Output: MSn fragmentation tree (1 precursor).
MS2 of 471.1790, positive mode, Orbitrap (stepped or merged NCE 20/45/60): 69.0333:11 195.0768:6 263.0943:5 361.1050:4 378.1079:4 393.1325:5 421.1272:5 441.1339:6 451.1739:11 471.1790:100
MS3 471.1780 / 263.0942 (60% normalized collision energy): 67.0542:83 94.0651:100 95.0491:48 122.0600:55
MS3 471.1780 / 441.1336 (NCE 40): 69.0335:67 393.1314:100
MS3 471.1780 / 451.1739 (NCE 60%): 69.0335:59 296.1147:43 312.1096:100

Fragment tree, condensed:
C22H24FN6O5+, minus C10H12N2O3 gives C12H12FN4O2+
C22H24FN6O5+, minus C2H6 gives C20H18FN6O5+
C22H24FN6O5+, minus FH gives C22H23N6O5+
Adduct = [M+H]+
Formula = C22H23FN6O5
Class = Benzene and substituted derivatives / Aniline and substituted anilines
Smiles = COc1cc(Nc2ncc(F)c(Nc3ccc4c(n3)NC(=O)C(C)(C)O4)n2)cc(OC)c1OC
